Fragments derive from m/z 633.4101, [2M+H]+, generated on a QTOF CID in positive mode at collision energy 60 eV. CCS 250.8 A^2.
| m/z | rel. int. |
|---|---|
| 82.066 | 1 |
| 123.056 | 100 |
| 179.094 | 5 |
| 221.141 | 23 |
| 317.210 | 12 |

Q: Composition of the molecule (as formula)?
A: C16H24N6O
Q: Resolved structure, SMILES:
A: Cc1c(C(=O)N2CCC(c3nncn3C(C)C)CC2)cnn1C
Q: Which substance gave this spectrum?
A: 1-(1,5-dimethyl-1H-pyrazole-4-carbonyl)-4-[4-(propan-2-yl)-4H-1,2,4-triazol-3-yl]piperidine
